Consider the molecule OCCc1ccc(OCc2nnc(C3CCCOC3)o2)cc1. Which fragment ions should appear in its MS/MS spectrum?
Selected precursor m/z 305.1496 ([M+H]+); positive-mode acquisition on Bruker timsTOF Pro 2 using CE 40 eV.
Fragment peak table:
mass/charge|int|ion
71.0490|9|C4H7O+
77.0385|7|C6H5+
83.0494|6|C5H7O+
85.0647|10|C5H9O+
103.0542|12|C8H7+
107.0493|12|C7H7O+
110.0473|11|C5H6N2O+
113.0602|5|
121.0648|12|C8H9O+
130.0659|7|
131.0495|6|C9H7O+
133.0655|12|C9H9O+
137.0716|26|C7H9N2O+
150.0790|7|C8H10N2O+
158.0605|15|
168.0900|100|C8H12N2O2+
